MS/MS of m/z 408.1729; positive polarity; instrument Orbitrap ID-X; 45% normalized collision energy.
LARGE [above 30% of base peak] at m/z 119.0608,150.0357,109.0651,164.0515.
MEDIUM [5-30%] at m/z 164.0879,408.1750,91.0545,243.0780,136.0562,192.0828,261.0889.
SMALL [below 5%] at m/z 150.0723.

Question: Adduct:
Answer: [M+H]+
Question: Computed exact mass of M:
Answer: 407.1645
Question: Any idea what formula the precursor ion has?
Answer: C23H23FN3O3+
Question: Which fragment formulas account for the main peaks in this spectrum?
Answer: 164.0879 C10H11FN+; 164.0515 C9H7FNO+; 150.0357 C8H5FNO+
Question: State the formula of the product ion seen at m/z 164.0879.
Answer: C10H11FN+
Question: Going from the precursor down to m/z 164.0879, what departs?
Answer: C13H12N2O3
Question: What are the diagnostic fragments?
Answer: 91.0545 = benzyl/tropylium
Question: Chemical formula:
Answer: C23H22FN3O3
Question: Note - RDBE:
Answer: 14
Question: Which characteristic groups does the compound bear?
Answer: amide, methoxy, benzene ring, aryl fluoride
Question: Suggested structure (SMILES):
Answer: c1(-n2nc(C(=O)N3c4ccc(F)cc4CCC3C)c(OC)cc2=O)ccccc1C
